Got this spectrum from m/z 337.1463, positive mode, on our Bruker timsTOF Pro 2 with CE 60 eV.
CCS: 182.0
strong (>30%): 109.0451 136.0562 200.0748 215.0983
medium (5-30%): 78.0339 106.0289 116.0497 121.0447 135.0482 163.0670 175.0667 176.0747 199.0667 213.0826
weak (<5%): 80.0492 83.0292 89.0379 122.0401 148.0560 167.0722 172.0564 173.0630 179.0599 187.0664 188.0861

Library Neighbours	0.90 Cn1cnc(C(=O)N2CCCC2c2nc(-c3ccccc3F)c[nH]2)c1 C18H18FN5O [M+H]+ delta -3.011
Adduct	[M+H]+
Formula	C19H17FN4O
Fragments	215.0983 C13H12FN2+; 213.0826 C13H10FN2+; 200.0748 C12H9FN2+; 176.0747 C10H9FN2+; 175.0667 C10H8FN2+; 109.0451 C7H6F+; 106.0289 C6H4NO+; 78.0339 C5H4N+
Groups	amide, benzene ring, pyridine, pyrrolidine, imidazole, aryl fluoride
Name	4-{2-[4-(2-fluorophenyl)-1H-imidazol-2-yl]pyrrolidine-1-carbonyl}pyridine
Smiles	O=C(c1ccncc1)N1CCCC1c1nc(-c2ccccc2F)c[nH]1
